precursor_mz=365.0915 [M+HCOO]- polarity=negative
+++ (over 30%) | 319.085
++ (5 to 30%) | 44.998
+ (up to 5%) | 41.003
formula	C16H17ClN2O3
smiles	CC1(NC(=O)c2cc(-c3cccc(Cl)c3)no2)CCOCC1
instrument	Orbitrap ID-X
collision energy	NCE 15
